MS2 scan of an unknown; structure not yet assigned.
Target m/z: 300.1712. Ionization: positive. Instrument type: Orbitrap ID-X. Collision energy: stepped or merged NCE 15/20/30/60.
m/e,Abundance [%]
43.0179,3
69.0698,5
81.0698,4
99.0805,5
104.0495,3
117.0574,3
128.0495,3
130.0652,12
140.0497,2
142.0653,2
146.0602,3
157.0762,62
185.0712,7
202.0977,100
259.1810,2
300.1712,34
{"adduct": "[M+H]+", "formula": "C17H21N3O2", "smiles": "CC1(NC(=O)Cc2cnn(-c3ccccc3)c2)CCOCC1"}
